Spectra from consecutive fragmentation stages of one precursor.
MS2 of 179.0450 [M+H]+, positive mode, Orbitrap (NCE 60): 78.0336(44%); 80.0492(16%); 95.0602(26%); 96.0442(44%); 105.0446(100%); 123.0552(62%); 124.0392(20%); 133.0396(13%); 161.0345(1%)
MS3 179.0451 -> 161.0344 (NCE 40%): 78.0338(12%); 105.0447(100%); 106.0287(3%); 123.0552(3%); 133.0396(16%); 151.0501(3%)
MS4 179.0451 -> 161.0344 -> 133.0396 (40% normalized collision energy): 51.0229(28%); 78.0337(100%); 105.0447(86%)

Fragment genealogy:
C8H7N2O3+ -(H2O)-> C8H5N2O2+ -(CO)-> C7H5N2O+
Q: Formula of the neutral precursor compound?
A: C8H6N2O3
Q: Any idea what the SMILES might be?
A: O=C1Cc2c(C(=O)O)ccnc2N1
